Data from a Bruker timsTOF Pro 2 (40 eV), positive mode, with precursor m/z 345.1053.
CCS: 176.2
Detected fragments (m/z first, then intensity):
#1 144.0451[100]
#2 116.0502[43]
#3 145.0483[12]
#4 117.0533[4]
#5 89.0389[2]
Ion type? [M+H]+. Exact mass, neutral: 344.0972. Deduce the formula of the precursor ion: C18H15F2N2O3+. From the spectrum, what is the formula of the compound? C18H14F2N2O3. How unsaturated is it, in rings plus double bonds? 12. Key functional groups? ester; amide; methoxy; benzene ring; indole; aryl fluoride. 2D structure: COC(=O)C(NC(=O)c1cccc2[nH]ccc12)c1ccc(F)cc1F.
